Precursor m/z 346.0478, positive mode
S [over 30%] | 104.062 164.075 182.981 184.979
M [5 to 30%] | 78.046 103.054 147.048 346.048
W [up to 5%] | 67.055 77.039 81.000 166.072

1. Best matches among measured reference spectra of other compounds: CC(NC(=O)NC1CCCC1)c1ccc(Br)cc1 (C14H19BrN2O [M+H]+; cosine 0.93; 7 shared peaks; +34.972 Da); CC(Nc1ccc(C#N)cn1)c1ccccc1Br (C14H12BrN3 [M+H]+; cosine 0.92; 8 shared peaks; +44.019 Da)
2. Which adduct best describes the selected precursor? [M+H]+
3. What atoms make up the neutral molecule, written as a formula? C14H20BrNO2S
4. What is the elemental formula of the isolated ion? C14H21BrNO2S+
5. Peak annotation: 182.981 C8H8Br+; 164.075 C6H14NO2S+; 104.062 C8H8+; 103.054 C8H7+; 78.046 C6H6+
6. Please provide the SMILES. CC(NCC1(CS(C)(=O)=O)CC1)c1ccc(Br)cc1
7. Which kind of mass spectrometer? Bruker timsTOF Pro 2
8. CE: 20/40/60 eV combined
9. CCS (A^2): 170.9
